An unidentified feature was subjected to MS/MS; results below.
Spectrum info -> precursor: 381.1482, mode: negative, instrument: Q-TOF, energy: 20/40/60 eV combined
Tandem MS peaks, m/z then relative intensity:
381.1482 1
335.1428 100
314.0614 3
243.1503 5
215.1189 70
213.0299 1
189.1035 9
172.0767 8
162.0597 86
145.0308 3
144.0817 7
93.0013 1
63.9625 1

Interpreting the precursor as [M+HCOO]- gives M = 381.1482 - 44.9982, i.e. 336.1500 Da.
Filtering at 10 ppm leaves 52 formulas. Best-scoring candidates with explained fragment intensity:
C18H17FN6 +0.4 ppm, 99%
C17H24N2O3S -2.3 ppm, 99%
C15H18F2N6O -3.0 ppm, 99%
C17H22ClFN4 -5.1 ppm, 99%
C13H20N8OS +5.7 ppm, 99%
Coverage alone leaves C17H24N2O3S and C18H17FN6 tied. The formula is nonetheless C17H24N2O3S (-2.3 ppm, RDBE 7).
Key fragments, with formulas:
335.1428 C17H23N2O3S-, loss of formic acid from the adduct (CH2O2)
243.1503 C15H19N2O-, loss of C3H6O4S
215.1189 C13H15N2O-, loss of C5H10O4S
189.1035 C11H13N2O-, loss of C7H12O4S
172.0767 C11H10NO-, loss of C7H15NO4S
162.0597 C6H12NO2S-, loss of C12H13NO3
144.0817 C10H10N-, loss of C8H15NO5S
Which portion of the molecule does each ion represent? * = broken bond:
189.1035 *N(*)C(=O)NCc1ccc2c(c1)CCC2
172.0767 *C(=O)NCc1ccc2c(c1)CCC2
162.0597 *N1CCS(=O)(=O)C(C)C1C
144.0817 *NCc1ccc2c(c1)CCC2
It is N-[(2,3-dihydro-1H-inden-5-yl)methyl]-2,3-dimethyl-1,1-dioxo-1lambda6-thiomorpholine-4-carboxamide, C17H24N2O3S; SMILES string c1(CNC(=O)N2CCS(=O)(=O)C(C)C2C)ccc2c(c1)CCC2.
